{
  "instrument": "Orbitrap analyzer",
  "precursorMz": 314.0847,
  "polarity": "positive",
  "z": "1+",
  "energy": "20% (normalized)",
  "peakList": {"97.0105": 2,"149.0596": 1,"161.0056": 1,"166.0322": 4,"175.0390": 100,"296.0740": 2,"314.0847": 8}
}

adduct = [M+H]+
neutral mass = 313.0773
formula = C17H15NO3S
fragments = 175.0390 C10H7O3+, 166.0322 C8H8NOS+
smiles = COc1cccc2cc(C(=O)Nc3ccccc3SC)oc12
